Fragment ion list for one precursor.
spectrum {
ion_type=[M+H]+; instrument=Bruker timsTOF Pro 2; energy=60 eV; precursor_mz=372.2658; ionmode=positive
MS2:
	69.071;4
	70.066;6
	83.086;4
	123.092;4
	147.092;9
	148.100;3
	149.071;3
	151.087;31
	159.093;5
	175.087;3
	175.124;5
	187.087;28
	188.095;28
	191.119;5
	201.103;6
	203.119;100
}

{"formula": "C22H33N3O2", "smiles": "O=C(c1ccc(CN2CCN(CC3CCOCC3)CC2)cc1)N1CCCC1", "name": "1-[(oxan-4-yl)methyl]-4-{[4-(pyrrolidine-1-carbonyl)phenyl]methyl}piperazine"}
